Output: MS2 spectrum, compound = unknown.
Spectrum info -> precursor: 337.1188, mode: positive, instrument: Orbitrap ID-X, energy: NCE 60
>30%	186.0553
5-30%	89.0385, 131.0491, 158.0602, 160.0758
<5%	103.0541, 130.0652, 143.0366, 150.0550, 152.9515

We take [M+H]+, so the intact neutral weighs 337.1188 - 1.0073 = 336.1115 Da.
Filtering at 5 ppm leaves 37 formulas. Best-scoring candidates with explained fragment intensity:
C12H16N8O2S -0.5 ppm, 99%
C19H16N2O4 +1.5 ppm, 99%
C16H17FN2O5 -1.9 ppm, 99%
Parsimony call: C19H16N2O4 (+1.5 ppm, RDBE 13) beats C12H16N8O2S, which covers the fragments equally but needs more heteroatom kinds.
Assign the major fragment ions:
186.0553 C11H8NO2+, loss of C8H9NO2
160.0758 C10H10NO+, loss of C9H7NO3
158.0602 C10H8NO+, loss of C9H9NO3
89.0385 C7H5+, loss of C12H12N2O4
Assign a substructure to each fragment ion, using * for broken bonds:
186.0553 *C(=O)c1cn(C)c(=O)c2ccccc12
160.0758 *c1cn(C)c(=O)c2ccccc12
158.0602 *c1cn(C)c(=O)c2ccccc12
The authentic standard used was CeMMEC1, C19H16N2O4, SMILES Cn1cc(C(=O)Nc2ccc3c(c2)OCCO3)c2ccccc2c1=O.
